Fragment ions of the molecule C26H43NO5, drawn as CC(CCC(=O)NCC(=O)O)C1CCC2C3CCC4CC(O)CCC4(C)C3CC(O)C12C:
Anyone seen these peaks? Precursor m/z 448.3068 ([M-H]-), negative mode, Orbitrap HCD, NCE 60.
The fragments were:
Product m/z|intensity [%]|label
404.3145|3|
402.3005|6|C25H40NO3-
74.0243|100|C2H4NO2-
